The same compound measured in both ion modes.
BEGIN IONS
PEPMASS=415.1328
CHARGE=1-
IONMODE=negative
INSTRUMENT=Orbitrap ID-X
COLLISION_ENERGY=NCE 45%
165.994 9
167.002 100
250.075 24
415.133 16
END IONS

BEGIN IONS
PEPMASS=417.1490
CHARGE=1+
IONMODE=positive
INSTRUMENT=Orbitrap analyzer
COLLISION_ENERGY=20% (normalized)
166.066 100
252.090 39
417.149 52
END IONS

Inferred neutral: 416.1401 from 415.1328 as [M-H]-; 416.1417 from 417.1490 as [M+H]+
FORMULA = C21H22ClFN4O2
FRAGMENTS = from the [M-H]- precursor, 250.075 C12H13ClN3O-; 167.002 C7H4ClN2O-; 165.994 C7H3ClN2O-
NAME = Halopemide
SMILES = O=C(NCCN1CCC(n2c(=O)[nH]c3cc(Cl)ccc32)CC1)c1ccc(F)cc1
